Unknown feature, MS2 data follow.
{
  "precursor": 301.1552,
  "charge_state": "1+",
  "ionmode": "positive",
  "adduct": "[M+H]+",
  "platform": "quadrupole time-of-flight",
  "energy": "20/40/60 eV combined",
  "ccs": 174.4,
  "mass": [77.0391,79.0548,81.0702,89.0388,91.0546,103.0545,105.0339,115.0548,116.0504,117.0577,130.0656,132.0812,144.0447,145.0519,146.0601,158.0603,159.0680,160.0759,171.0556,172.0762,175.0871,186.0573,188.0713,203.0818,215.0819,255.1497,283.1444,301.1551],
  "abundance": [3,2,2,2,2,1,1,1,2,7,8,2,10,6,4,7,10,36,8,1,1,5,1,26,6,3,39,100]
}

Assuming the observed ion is [M+H]+, M is 301.1552 - 1.0073 = 300.1479 Da.
At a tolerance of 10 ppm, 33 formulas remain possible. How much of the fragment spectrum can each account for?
C10H20N8OS -0.5 ppm, 84%
C17H20N2O3 +1.8 ppm, 96%
C10H17FN8O2 +6.9 ppm, 83%
Assigning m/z 255.1497 as C16H19N2O+ works for C17H20N2O3; the same peak has no subformula in C10H20N8OS.
Best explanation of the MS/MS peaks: C17H20N2O3 (+1.8 ppm, RDBE 9).
Sub-formulas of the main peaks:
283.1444 C17H19N2O2+, loss of water (H2O)
203.0818 C11H11N2O2+, loss of C6H10O
171.0556 C10H7N2O+, loss of C7H14O2
160.0759 C10H10NO+, loss of C7H11NO2
159.0680 C10H9NO+, loss of C7H12NO2
144.0447 C9H6NO+, loss of C8H15NO2
130.0656 C9H8N+, loss of C8H13NO3
Likely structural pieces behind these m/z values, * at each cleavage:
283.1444 *C1(CNC(=O)c2cc(=O)c3ccccc3n2C)CCCC1
203.0818 *NC(=O)c1cc(=O)c2ccccc2n1C
160.0759 *c1cc(=O)c2ccccc2n1C
159.0680 *c1cc(=O)c2ccccc2n1C
Pretty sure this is N-[(1-hydroxycyclopentyl)methyl]-1-methyl-4-oxo-1,4-dihydroquinoline-2-carboxamide, C17H20N2O3, SMILES Cn1c(C(=O)NCC2(O)CCCC2)cc(=O)c2ccccc21.
